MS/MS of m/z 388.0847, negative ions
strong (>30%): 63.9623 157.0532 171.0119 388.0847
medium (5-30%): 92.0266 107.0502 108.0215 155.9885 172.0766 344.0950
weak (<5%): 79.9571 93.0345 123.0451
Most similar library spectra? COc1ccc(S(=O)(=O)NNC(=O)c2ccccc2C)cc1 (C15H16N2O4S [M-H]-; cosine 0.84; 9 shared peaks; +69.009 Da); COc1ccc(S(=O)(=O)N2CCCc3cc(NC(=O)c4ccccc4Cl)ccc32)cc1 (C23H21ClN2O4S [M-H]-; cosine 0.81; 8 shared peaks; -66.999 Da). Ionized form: [M-H]-. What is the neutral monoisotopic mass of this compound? 389.0933. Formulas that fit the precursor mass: C14H13FN9O2P (+1.5 ppm), C14H17ClF5N3O2 (-2.5 ppm), C19H19NO6S (-3.4 ppm), C10H21FN5O6PS (-3.7 ppm); 72 CHNOPSFCl formulas within 5 ppm. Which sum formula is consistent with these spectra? C19H19NO6S. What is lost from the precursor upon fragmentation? CO2 (carbon dioxide) to 344.0950. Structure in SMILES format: COc1ccc(S(=O)(=O)n2cc(CCC(=O)O)c3cc(OC)ccc32)cc1. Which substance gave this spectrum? Indeglitazar. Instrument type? Orbitrap ID-X, MSn scans merged into one pseudo-MS2. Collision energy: merged NCE 20/30/40/60.
